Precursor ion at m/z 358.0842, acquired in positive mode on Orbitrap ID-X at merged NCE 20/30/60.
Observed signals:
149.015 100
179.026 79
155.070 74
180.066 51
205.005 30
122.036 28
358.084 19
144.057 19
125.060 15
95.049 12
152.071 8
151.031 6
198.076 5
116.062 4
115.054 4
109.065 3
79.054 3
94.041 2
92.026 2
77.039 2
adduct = [M+H]+
neutral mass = 357.0768
precursor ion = C19H17ClNO4+
fragments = 180.066 C9H10NO3+; 179.026 C10H8ClO+; 149.015 C9H6Cl+
formula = C19H16ClNO4
class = Anilides
groups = amide, methoxy, benzene ring, furan, aryl chloride
smiles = COc1cc(NC(=O)c2ccc(-c3ccc(Cl)cc3)o2)cc(OC)c1
